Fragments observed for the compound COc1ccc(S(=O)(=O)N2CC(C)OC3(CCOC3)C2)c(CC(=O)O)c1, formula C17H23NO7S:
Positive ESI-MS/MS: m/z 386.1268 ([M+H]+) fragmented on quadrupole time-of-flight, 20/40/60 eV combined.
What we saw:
77.0392:6[C6H5+] 83.0496:8[C5H7O+] 88.0761:10[C4H10NO+] 95.0496:5[C6H7O+] 109.0651:9[C7H9O+] 121.0653:14[C8H9O+] 123.9980:5[C6H4OS+] 137.0598:9[C8H9O2+] 139.0216:26[C7H7OS+] 155.0166:44[C7H7O2S+] 158.1180:7[C8H16NO2+] 183.0115:9[C8H7O3S+] 185.0267:6[C8H9O3S+] 201.0220:66[C8H9O4S+] 229.0169:12[C9H9O5S+] 240.0692:9[C11H14NO3S+] 268.0642:16[C12H14NO4S+] 316.0852:17[C13H18NO6S+] 368.1165:100[C17H22NO6S+] 386.1270:19[C17H24NO7S+]
CCS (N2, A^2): 182.5
